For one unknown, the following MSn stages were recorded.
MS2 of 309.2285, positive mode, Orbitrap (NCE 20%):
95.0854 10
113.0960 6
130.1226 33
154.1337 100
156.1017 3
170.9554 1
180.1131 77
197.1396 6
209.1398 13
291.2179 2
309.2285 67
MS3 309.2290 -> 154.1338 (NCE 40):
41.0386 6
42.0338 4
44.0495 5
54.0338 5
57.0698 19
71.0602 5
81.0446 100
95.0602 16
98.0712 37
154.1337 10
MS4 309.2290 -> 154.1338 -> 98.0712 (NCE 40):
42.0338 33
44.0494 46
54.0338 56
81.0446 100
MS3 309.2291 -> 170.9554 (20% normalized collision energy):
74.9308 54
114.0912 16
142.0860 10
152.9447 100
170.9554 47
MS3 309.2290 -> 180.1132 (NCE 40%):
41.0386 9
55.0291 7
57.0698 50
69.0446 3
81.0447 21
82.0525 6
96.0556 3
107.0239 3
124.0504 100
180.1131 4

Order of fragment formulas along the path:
C16H29N4O2+ -(C8H13NO2)-> C8H16N3+ -(C4H8)-> C4H8N3+
C16H29N4O2+ -(C7H15NO)-> C9H14N3O+
adduct: [M+H]+
formula: C16H28N4O2
smiles: CCCCn1ncc(NC(=O)NCC2CCOC(C)C2)c1C
